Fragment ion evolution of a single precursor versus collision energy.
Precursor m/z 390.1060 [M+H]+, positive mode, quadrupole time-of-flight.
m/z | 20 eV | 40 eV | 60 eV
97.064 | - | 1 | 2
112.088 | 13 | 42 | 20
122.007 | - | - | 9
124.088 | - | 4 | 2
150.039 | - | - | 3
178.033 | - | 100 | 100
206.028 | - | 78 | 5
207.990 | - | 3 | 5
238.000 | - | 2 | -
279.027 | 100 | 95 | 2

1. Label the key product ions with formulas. 279.027 C12H11N2O2S2+; 112.088 C5H10N3+
2. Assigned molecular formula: C17H19N5O2S2
3. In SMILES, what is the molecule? Cc1cc(NC(=O)CSc2nc3sc4c(c3c(=O)n2C)CCC4)n(C)n1
